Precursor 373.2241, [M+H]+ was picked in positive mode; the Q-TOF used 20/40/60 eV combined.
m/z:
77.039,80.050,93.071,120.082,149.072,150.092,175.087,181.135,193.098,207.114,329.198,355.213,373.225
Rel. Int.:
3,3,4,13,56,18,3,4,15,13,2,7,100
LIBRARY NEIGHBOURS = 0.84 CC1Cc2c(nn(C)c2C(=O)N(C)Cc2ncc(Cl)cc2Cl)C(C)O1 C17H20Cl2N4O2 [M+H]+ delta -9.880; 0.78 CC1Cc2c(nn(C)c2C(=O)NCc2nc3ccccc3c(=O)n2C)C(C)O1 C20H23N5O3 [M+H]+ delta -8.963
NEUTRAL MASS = 372.2161
FORMULA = C20H28N4O3
SMILES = COc1c(C)cnc(CN(C)C(=O)c2c3c(nn2C)C(C)OC(C)C3)c1C
